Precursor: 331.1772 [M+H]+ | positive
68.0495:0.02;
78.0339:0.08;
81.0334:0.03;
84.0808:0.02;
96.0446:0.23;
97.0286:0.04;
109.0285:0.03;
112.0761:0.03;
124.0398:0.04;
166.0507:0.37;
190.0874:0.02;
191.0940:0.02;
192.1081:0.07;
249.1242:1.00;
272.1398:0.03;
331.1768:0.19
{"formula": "C17H22N4O3", "fragments": "249.1242 C13H17N2O3+, 166.0507 C8H8NO3+, 124.0398 C6H6NO2+, 97.0286 C5H5O2+, 96.0446 C5H6NO+, 78.0339 C5H4N+", "smiles": "CC(=O)NCc1ccc(C(=O)N2CCCC2Cn2cc(C)cn2)o1", "instrument": "Bruker timsTOF Pro 2", "collision_energy": "20/40/60 eV combined", "ccs": "178.3"}
